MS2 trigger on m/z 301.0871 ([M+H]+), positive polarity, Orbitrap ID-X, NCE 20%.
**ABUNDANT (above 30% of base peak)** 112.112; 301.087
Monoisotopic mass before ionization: 300.0796
Formula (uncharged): C14H18Cl2N2O
Ring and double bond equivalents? 6
What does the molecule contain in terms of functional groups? amide; tertiary amine; benzene ring; aryl chloride
Predicted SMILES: O=C(CN1CCCCCC1)Nc1cc(Cl)cc(Cl)c1
